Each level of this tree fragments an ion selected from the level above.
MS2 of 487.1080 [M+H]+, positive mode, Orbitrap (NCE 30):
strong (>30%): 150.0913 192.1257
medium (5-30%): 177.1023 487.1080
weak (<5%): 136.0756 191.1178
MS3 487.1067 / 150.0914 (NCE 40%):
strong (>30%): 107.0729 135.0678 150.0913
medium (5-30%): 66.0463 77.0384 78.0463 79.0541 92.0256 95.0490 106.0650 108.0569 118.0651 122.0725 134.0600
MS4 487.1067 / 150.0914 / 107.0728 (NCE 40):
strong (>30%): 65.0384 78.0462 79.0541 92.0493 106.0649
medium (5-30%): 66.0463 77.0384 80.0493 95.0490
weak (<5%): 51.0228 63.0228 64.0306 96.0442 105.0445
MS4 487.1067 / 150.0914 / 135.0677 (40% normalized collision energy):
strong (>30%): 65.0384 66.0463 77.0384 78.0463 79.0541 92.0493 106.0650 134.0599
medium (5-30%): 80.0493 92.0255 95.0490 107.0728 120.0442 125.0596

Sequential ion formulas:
C20H22F3N4O3S2+, minus C11H10F3N3O2S2 gives C9H12NO+, minus C2H3O gives C7H9N+
C20H22F3N4O3S2+, minus C11H10F3N3O2S2 gives C9H12NO+, minus CH3 gives C8H9NO+
- Provide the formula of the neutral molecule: C20H21F3N4O3S2
- Can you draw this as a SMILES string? c1(-c2cc(S(=O)(=O)N3CCN(c4cccc(OC)c4)CC3)c(C)s2)cc(C(F)(F)F)[nH]n1
- Identified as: 1-(3-METHOXYPHENYL)-4-({2-METHYL-5-[5-(TRIFLUOROMETHYL)-1H-PYRAZOL-3-YL]THIOPHEN-3-YL}SULFONYL)PIPERAZINE
